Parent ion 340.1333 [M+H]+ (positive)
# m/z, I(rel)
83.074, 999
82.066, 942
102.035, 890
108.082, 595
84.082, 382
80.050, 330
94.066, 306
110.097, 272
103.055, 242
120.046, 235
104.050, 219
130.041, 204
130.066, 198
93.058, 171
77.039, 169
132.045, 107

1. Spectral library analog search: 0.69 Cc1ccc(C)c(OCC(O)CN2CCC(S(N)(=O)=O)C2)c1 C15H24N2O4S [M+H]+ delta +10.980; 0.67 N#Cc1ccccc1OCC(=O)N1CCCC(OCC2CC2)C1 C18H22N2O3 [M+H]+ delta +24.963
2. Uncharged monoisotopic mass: 339.1253
3. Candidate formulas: C8H18F5N7S (-1.3 ppm), C15H21N3O4S (+2.2 ppm), C17H23Cl2N3 (-2.6 ppm), C12H25N3O4S2 (-7.7 ppm); 60 CHNOPSFCl formulas within 10 ppm
4. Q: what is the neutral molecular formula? C15H21N3O4S
5. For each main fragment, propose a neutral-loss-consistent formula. 110.097 C7H12N+; 108.082 C7H10N+; 102.035 C7H4N+; 94.066 C6H8N+; 84.082 C5H10N+; 83.074 C5H9N+; 82.066 C5H8N+; 80.050 C5H6N+
6. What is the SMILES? c1cc(OCC(O)CN2CCC(S(=O)(=O)NC)C2)ccc1C#N
7. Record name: 1-[3-(4-cyanophenoxy)-2-hydroxypropyl]-N-methylpyrrolidine-3-sulfonamide
8. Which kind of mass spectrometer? Bruker timsTOF Pro 2
9. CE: 60 eV
10. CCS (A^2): 185.7
